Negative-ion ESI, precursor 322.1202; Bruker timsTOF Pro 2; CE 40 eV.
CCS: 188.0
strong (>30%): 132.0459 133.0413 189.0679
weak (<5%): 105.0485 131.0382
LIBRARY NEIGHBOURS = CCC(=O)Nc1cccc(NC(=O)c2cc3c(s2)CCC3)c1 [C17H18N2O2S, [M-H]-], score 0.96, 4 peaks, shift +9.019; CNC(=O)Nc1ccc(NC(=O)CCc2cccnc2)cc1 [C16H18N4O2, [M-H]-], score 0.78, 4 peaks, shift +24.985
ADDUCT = [M-H]-
NEUTRAL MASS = 323.1270
FORMULA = C18H17N3O3
FRAGMENTS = 189.0679 C10H9N2O2-; 133.0413 C7H5N2O-; 132.0459 C8H6NO-
SMILES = CCC(=O)Nc1ccc(NC(=O)c2cc3nc(C)ccc3o2)cc1
NAME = 5-methyl-N-(4-propanamidophenyl)furo[3,2-b]pyridine-2-carboxamide
